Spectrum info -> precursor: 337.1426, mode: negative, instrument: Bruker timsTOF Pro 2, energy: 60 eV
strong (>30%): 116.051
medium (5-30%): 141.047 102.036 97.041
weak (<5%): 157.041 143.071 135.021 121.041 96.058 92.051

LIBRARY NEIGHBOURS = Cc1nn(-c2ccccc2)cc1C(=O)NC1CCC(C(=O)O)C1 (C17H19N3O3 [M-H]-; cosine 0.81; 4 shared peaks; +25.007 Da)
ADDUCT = [M-H]-
CANDIDATE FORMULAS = C14H27O7P (+1.3 ppm), C17H18N6O2 (+2.2 ppm), C13H23F5O4 (-5.2 ppm), C13H24ClFN4O3 (-6.6 ppm), C15H28Cl2N2O2 (-8.6 ppm); 55 CHNOPSFCl formulas within 10 ppm
FORMULA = C17H18N6O2
SMILES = CCn1ncc(C(=O)NC2CCN(Cc3ccc(C#N)cc3)C2=O)n1
